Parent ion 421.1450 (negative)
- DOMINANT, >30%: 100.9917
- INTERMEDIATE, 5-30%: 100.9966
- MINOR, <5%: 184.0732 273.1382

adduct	[M+HCOO]-
candidate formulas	C19H22ClFN4O (+0.5 ppm), C18H22FN4O2P (+0.9 ppm), C17H26F2N2OS2 (+3.5 ppm), C14H24F4N2O3S (+6.4 ppm), C20H25O5P (+7.5 ppm); 109 CHNOPSFCl formulas within 10 ppm
formula	C19H22ClFN4O
fragments	100.9917 C3H2ClN2-
smiles	O=C(NCC1(Cc2ccc(F)cc2)CC1)N1CCC(n2cc(Cl)cn2)C1
instrument	Bruker timsTOF Pro 2
collision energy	20/40/60 eV combined
ccs	200.3
